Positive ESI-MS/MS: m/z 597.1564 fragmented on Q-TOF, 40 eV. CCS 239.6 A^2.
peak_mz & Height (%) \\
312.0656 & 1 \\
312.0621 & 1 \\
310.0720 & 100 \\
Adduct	[2M+Na]+
Neutral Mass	287.0827
Formula	C12H17NO5S
